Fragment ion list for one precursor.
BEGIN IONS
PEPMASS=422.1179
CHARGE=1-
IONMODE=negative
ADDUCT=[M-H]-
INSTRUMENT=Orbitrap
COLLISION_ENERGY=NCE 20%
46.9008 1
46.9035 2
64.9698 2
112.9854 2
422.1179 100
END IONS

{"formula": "C22H21N3O4S", "name": "N-(3,4-dimethylbenzyl)-11-methyl-10-oxo-10,11-dihydropyrido[3,2-b][1,4]benzoxazepine-8-sulfonamide", "smiles": "Cc1ccc(CNS(=O)(=O)c2ccc3c(c2)C(=O)N(C)c2ncccc2O3)cc1C"}
